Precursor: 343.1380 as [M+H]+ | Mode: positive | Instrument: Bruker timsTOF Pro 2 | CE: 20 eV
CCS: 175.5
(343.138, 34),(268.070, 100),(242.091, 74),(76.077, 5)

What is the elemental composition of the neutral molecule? C15H17F3N4O2. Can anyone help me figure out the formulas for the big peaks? 268.070 C12H9F3N3O+, 242.091 C11H11F3N3+, 76.077 C3H10NO+. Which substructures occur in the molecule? alcohol; urea; benzene ring; pyrazole; trifluoromethyl. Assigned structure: Cc1cc(NC(=O)NC(C)CO)n(-c2cccc(C(F)(F)F)c2)n1. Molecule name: 3-[(2S)-1-hydroxypropan-2-yl]-1-{3-methyl-1-[3-(trifluoromethyl)phenyl]-1H-pyrazol-5-yl}urea.
